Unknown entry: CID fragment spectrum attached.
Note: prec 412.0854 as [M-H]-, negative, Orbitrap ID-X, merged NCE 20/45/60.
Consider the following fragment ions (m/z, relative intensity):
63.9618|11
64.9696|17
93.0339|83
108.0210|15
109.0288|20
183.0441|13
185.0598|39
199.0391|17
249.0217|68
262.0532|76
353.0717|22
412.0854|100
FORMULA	C21H19NO6S
SMILES	COc1ccccc1Oc1ccc(S(=O)(=O)NCc2ccc(C(=O)O)cc2)cc1
